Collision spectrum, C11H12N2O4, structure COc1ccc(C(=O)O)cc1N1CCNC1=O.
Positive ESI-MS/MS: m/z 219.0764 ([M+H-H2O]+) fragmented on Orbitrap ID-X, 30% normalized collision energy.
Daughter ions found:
Dominant: 133.0524	159.0068	176.0583	191.0817	219.0768 | Intermediate: 117.0573	148.0758
